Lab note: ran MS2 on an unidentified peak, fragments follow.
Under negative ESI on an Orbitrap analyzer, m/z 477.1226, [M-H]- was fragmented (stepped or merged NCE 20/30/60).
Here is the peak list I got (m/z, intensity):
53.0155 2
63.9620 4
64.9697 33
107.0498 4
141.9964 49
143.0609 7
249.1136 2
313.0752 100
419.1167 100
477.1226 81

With [M-H]- as the ion type, we get M = 477.1226 + 1.0073 = 478.1299.
Candidates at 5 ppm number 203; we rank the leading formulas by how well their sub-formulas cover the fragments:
C19H22F4N4O4S +0.2 ppm, 99%
C18H23N8O4PS -0.4 ppm, 99%
C17H19FN10O4S +0.7 ppm, 99%
C24H22N4O5S -2.5 ppm, 99%
Fragment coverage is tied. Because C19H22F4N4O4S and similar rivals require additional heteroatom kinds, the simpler C24H22N4O5S is chosen (-2.5 ppm; RDBE 16).
Assign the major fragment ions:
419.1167 C22H19N4O3S-, loss of C2H2O2
313.0752 C15H13N4O2S-, loss of C9H8O3
141.9964 C5H4NO2S-, loss of C19H17N3O3
64.9697 HO2S-, loss of C24H20N4O3
63.9620 O2S-, loss of C24H21N4O3
Fragment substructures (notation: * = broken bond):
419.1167 *Oc1cccc(CN(Cc2ccc(-n3cccn3)cc2)S(=O)(=O)c2cccnc2)c1
313.0752 *N(Cc1ccc(-n2cccn2)cc1)S(=O)(=O)c1cccnc1
141.9964 *S(=O)(=O)c1cccnc1
Based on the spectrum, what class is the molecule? Pyrazoles
Identified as Taprenepag (C24H22N4O5S); SMILES: O=C(O)COc1cccc(CN(Cc2ccc(-n3cccn3)cc2)S(=O)(=O)c2cccnc2)c1
